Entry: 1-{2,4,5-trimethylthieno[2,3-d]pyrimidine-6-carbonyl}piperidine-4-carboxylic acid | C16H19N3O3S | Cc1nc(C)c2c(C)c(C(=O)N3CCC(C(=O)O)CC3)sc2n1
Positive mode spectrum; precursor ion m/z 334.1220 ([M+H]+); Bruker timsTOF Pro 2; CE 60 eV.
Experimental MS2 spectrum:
intense [over 30%]: m/z 94.9959 136.0221 177.0487 [C9H9N2S+] 179.0643 [C9H11N2S+]
moderate [5 to 30%]: m/z 109.0112 138.0383 145.0769 164.0407 [C8H8N2S+]
Ion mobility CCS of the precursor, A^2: 183.1
